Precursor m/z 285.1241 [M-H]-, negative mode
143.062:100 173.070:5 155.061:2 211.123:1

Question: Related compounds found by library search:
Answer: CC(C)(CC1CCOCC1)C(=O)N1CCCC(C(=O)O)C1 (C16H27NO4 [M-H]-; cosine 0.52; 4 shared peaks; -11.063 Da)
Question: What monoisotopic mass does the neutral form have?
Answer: 286.1317
Question: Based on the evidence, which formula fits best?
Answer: C16H18N2O3
Question: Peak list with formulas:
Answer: 173.070 C10H9N2O-, 143.062 C9H7N2-
Question: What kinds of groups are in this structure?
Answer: carboxylic acid; alcohol; benzene ring; pyridine; pyrrolidine
Question: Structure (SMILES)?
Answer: n1c(N2CCC(C)(C(=O)O)C2)c(CO)cc2ccccc12
Question: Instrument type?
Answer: Bruker timsTOF Pro 2
Question: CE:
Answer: 40 eV
Question: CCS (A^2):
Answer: 170.2
